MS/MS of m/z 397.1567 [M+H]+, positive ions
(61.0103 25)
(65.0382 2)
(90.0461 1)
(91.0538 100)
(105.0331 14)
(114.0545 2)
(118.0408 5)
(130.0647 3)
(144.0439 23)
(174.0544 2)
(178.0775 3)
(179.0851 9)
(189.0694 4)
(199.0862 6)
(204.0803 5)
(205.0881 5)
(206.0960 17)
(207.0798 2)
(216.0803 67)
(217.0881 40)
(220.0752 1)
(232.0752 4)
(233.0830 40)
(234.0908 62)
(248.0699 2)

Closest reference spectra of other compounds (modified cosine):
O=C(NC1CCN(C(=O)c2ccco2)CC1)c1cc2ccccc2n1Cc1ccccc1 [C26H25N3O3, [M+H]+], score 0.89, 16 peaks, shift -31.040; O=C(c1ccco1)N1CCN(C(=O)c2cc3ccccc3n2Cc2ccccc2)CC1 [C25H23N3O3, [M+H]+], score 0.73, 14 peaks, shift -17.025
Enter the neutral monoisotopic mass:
396.1508
Which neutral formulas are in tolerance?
C15H27ClFN4O3P (+0.2 ppm), C15H18F6N6 (-0.7 ppm), C14H23ClF2N6O3 (+1.5 ppm), C15H29N2O6PS (+2.6 ppm), C22H24N2O3S (-3.4 ppm); 65 CHNOPSFCl formulas within 5 ppm
Top-ranked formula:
C22H24N2O3S
Can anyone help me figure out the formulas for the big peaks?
234.0908 C16H12NO+; 216.0803 C16H10N+; 91.0538 C7H7+
Product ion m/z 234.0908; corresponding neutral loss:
C6H13NO2S
Any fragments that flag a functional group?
91.0538 = benzyl/tropylium
Structure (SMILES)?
COC(=O)C(CCSC)NC(=O)c1cc2ccccc2n1Cc1ccccc1
MS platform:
Orbitrap ID-X
Which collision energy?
NCE 60
